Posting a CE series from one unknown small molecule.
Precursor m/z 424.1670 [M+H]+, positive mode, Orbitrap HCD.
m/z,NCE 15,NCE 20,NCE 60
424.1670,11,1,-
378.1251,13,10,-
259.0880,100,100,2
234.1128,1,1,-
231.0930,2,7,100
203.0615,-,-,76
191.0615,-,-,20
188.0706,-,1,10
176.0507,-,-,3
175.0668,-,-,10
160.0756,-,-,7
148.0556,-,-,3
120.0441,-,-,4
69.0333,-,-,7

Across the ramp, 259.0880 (C14H12FN2O2+) is the base peak at the low end and 231.0930 (C13H12FN2O+) at the high end.
Formula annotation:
C23H22FN3O4
SMILES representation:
CCOC(=O)c1ccccc1NC(=O)CCCn1nc(-c2ccc(F)cc2)ccc1=O
